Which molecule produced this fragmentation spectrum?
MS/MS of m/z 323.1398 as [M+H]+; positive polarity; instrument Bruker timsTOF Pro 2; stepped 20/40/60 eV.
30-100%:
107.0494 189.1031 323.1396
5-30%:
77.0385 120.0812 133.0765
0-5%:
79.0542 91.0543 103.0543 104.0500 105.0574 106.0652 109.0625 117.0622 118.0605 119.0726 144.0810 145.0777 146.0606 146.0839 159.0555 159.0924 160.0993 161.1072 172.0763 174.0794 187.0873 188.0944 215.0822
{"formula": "C19H18N2O3", "smiles": "c1ccc(O)cc1CC(=O)Nc1cc(-c2nc(C)co2)ccc1C"}
